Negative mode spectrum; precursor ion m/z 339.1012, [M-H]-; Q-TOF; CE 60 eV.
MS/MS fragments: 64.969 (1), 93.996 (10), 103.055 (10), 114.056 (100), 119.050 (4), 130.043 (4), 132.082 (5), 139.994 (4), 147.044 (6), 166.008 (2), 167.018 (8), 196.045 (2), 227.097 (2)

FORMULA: C15H20N2O5S
SMILES: CNS(=O)(=O)c1ccc(CCC(=O)N2CCCC2C(=O)O)cc1
